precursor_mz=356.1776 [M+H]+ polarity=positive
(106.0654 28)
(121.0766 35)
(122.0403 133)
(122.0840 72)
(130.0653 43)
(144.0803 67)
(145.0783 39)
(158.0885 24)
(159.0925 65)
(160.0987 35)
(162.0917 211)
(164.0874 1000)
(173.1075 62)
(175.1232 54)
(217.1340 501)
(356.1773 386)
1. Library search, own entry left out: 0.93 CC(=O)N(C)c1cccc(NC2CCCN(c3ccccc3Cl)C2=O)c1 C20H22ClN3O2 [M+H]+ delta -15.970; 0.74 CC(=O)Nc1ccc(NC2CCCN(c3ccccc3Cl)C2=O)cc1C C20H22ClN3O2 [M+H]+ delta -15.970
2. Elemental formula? C20H22FN3O2
3. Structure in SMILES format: CC(=O)N(C)c1cccc(NC2CCCN(c3ccccc3F)C2=O)c1
4. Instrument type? Bruker timsTOF Pro 2
5. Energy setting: 20/40/60 eV combined
6. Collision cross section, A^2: 180.8
